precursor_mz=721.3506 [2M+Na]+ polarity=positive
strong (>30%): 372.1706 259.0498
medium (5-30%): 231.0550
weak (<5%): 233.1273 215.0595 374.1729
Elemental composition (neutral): C18H24FN3O3
Which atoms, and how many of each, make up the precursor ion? C36H48F2N6NaO6+
Structure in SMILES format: CC1CCCN(C(=O)C(CC(N)=O)NC(=O)c2ccccc2F)CC1
Which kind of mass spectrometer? Bruker timsTOF Pro 2
Collision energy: 60 eV
CCS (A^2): 257.9
